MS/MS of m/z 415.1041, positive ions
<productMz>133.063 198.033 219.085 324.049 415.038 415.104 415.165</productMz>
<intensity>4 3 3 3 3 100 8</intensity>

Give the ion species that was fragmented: [M+H]+
Enter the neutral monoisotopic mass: 414.0962
So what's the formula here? C20H16F2N4O2S
Write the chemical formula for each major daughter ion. 198.033 C7H8N3O2S+, 133.063 C7H7N3+
Double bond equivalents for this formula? 14
Annotation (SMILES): Cc1nnc2ccc(S(=O)(=O)N(Cc3ccccc3)c3cc(F)cc(F)c3)cn12
MS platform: Orbitrap ID-X
Which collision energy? NCE 20%
